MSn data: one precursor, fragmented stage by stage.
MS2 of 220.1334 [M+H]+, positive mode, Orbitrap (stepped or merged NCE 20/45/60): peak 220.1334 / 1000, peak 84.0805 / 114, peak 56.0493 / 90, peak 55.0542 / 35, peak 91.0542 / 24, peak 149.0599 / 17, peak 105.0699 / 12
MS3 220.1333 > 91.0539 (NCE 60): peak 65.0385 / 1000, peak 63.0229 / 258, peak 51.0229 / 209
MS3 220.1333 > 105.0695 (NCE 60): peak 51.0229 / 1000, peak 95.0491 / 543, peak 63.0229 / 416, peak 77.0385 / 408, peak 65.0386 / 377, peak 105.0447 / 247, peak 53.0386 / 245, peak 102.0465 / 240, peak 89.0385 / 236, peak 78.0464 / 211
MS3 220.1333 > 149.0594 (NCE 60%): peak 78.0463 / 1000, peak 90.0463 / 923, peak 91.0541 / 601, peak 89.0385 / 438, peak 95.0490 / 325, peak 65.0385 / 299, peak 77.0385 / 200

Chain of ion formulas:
C13H18NO2+ -(C6H11NO2)-> C7H7+
C13H18NO2+ -(C5H9NO2)-> C8H9+
C13H18NO2+ -(C4H9N)-> C9H9O2+
1. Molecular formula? C13H17NO2
2. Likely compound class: Organoheterocyclic compounds / Piperidines
3. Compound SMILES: COC(=O)c1ccc(C2CCNCC2)cc1
